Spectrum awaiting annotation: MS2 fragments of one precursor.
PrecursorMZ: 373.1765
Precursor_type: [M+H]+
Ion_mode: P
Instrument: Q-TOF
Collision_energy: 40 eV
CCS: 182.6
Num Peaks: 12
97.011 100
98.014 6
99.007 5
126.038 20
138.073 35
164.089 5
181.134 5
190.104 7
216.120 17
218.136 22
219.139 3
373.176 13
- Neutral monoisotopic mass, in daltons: 372.1683
- Which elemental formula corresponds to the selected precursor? C18H27F2N2O2S+
- Exercise: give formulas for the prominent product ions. 218.136 C11H18F2NO+; 216.120 C11H16F2NO+; 190.104 C9H14F2NO+; 138.073 C5H10F2NO+; 97.011 C5H5S+
- What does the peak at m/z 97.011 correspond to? C5H5S+
- Neutral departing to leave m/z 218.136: C7H9NOS
- What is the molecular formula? C18H26F2N2O2S
- Index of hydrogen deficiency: 6
- Can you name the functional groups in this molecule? amide; tertiary amine; piperidine; thiophene
- Name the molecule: N-{6-[2-(2,2-difluoroethoxy)ethyl]-6-azaspiro[2.5]octan-1-yl}-N-[(thiophen-3-yl)methyl]acetamide
- What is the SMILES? C1(N(Cc2ccsc2)C(C)=O)CC12CCN(CCOCC(F)F)CC2
